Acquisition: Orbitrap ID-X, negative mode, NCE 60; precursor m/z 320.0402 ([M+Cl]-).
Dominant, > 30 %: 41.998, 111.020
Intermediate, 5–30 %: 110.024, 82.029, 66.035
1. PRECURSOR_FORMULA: C9H11ClN5O6-
2. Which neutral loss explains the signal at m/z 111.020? C5H8ClN3O4
3. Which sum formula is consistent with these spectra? C9H11N5O6
4. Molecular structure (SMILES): C1(CO)(N=[N+]=[N-])OC(n2ccc(=O)[nH]c2=O)C(O)C1O
